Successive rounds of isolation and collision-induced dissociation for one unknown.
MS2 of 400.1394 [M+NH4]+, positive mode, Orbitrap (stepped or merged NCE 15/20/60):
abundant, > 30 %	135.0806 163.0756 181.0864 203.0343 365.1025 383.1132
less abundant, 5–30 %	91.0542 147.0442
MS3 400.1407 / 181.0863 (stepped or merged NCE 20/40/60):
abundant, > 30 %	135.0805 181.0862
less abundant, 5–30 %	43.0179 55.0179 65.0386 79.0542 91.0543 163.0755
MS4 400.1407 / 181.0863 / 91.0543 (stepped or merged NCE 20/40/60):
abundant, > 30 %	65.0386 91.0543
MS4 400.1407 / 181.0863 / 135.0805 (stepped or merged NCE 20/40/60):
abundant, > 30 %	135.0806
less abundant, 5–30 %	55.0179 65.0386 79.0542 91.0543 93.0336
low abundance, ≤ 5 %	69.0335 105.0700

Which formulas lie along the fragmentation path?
C21H22NO7+, minus C11H9NO4 gives C10H13O3+, minus C3H6O3 gives C7H7+
C21H22NO7+, minus C11H9NO4 gives C10H13O3+, minus CH2O2 gives C9H11O+
1. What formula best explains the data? C21H18O7
2. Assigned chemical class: Furanocoumarins
3. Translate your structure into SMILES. CC1=CC(CC2(C)OC2COc2c3occc3cc3ccc(=O)oc23)OC1=O
4. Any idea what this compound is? 2',3'-Epoxyindicolactone
